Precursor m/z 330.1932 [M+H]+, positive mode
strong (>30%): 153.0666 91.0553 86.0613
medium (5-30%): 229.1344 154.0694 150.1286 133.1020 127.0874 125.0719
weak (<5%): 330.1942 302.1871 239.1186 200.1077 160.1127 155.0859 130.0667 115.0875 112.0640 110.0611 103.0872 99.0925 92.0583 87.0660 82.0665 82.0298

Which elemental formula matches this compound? C17H23N5O2. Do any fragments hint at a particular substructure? 91.0553 = benzyl/tropylium. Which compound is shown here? 1-[(dimethylcarbamoyl)methyl]-N-(2-phenylbutyl)-1H-1,2,3-triazole-4-carboxamide. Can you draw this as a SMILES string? CCC(CNC(=O)c1cn(CC(=O)N(C)C)nn1)c1ccccc1. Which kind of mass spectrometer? Bruker timsTOF Pro 2. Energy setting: 20/40/60 eV combined. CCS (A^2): 183.5.
